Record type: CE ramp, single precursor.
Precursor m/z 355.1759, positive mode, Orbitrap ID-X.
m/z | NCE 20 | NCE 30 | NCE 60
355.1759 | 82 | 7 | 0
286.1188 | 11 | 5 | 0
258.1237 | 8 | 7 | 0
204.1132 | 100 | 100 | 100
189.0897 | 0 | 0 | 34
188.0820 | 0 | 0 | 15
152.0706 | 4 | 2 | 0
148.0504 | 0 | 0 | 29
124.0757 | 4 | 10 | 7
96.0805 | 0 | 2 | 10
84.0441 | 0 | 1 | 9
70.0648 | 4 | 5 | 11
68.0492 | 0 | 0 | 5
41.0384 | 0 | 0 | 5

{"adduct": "[M+H]+", "formula": "C19H22N4O3", "smiles": "CC1CCCc2cc(-c3noc(C4CC(=O)N(C5CC5)C4)n3)c(=O)[nH]c21"}
